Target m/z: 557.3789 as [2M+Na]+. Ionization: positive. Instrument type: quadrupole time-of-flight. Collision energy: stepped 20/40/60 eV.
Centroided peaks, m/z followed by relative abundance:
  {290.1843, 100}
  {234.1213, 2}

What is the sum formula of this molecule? C14H25N3O2
Which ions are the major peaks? 290.1843 C14H25N3NaO2+
Structure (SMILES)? CCC(C)(CO)NC(=O)c1cnn(C(C)(C)C)c1C
